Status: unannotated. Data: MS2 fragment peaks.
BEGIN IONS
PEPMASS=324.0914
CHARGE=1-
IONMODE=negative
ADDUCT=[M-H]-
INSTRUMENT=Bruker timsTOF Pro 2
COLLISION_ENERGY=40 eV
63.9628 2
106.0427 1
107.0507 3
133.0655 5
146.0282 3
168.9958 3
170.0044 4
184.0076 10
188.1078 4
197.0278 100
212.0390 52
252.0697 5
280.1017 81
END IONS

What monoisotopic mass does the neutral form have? 325.0984. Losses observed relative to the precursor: CO2 (carbon dioxide) to 280.1017. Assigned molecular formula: C15H19NO5S. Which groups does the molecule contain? carboxylic acid; sulfonamide; benzene ring; piperidine. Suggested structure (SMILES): O=C(O)C1CCCN(S(=O)(=O)c2ccc3c(c2)CCCO3)C1.
